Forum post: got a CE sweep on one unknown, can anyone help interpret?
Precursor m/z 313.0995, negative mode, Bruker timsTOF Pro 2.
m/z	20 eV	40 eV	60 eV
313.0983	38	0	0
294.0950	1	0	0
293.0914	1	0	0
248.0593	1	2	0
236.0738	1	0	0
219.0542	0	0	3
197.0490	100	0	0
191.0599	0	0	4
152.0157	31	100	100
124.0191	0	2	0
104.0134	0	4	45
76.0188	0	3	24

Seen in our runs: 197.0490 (C9H8FNO3-) tops the low-energy scan, 152.0157 (C7H3FNO2-) tops the high-energy scan.
Q: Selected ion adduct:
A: [M-H]-
Q: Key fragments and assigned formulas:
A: 197.0490 C9H8FNO3-, 152.0157 C7H3FNO2-, 104.0134 C6H2NO-
Q: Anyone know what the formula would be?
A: C17H15FN2O3
Q: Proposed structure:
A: COCC(=O)Nc1ccc(OCc2cccc(C#N)c2)c(F)c1
